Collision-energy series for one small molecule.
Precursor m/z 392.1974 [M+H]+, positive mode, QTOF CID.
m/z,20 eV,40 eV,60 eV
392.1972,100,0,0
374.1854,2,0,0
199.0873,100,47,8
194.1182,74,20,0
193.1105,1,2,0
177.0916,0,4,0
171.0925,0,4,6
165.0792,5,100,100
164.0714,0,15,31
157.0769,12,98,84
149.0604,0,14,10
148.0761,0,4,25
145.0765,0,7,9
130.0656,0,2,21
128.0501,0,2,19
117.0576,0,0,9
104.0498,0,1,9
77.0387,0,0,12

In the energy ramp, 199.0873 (C12H11N2O+) starts as the base peak and 165.0792 (C9H11NO2+) ends as it.
{"fragments": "199.0873 C12H11N2O+, 194.1182 C11H16NO2+, 165.0792 C9H11NO2+, 164.0714 C9H10NO2+, 157.0769 C10H9N2+, 149.0604 C9H9O2+, 148.0761 C9H10NO+, 130.0656 C9H8N+", "formula": "C23H25N3O3", "smiles": "CCOc1cc2c(cc1NC(=O)CCc1cnn(-c3ccccc3)c1)OC(C)C2"}
